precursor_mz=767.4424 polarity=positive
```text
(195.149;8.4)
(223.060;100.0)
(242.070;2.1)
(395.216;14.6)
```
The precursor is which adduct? [2M+Na]+. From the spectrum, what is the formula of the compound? C19H28N6O2. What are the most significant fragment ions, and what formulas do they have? 223.060 C10H8N4NaO+. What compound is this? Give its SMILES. Cc1ccnc(-n2nccc2NC(=O)N(C)CCN2CC(C)OC(C)C2)c1. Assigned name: 1-{2-[(2R,6S)-2,6-dimethylmorpholin-4-yl]ethyl}-1-methyl-3-[1-(4-methylpyridin-2-yl)-1H-pyrazol-5-yl]urea. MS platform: Bruker timsTOF Pro 2. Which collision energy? 40 eV. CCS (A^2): 271.2.
